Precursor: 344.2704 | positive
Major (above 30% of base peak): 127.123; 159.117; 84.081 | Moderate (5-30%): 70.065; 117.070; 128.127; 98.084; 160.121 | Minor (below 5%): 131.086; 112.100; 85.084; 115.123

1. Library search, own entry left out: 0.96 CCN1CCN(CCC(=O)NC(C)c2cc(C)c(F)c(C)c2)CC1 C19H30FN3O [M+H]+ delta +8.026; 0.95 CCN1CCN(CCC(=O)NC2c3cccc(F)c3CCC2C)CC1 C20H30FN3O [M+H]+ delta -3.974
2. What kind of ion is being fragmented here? [M+H]+
3. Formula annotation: C21H33N3O
4. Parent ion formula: C21H34N3O+
5. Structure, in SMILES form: CCN1CCN(CCC(=O)NC(C)c2ccc3c(c2)CCCC3)CC1
6. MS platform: Bruker timsTOF Pro 2
7. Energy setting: 40 eV
8. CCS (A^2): 196.3
